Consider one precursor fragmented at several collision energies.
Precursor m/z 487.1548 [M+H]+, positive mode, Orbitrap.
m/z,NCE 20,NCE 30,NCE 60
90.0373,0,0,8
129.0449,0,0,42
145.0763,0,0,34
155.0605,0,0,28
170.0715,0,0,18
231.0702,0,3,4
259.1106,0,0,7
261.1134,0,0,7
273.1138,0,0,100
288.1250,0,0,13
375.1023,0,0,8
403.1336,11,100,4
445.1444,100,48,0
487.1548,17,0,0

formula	C25H22N6O3S
smiles	N1(C(C)=O)c2ccccc2-c2nnc(SCC)nc2OC1c1cn(C(C)=O)nc1-c1ccccc1
